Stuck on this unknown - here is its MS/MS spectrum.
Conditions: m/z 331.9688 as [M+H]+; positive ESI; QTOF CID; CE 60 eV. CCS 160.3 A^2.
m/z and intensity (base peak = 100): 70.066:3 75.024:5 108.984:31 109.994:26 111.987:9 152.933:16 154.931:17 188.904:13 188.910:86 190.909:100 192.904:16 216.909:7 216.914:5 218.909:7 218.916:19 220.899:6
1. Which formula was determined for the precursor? C12H12BrClNO3+
2. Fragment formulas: 188.910 C6H3BrCl+, 152.933 C6H2Br+, 109.994 C6H3Cl+, 108.984 C6H2Cl+, 75.024 C6H3+, 70.066 C4H8N+
3. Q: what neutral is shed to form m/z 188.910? C6H9NO3
4. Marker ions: 70.066 = pyrrolinium (proline/pyrrolidine immonium)
5. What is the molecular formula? C12H11BrClNO3
6. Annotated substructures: carboxylic acid, amide, benzene ring, pyrrolidine, aryl chloride, aryl bromide
7. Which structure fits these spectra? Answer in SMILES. O=C(O)C1CCN(C(=O)c2cc(Cl)ccc2Br)C1
8. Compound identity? 1-(2-bromo-5-chlorobenzoyl)pyrrolidine-3-carboxylic acid
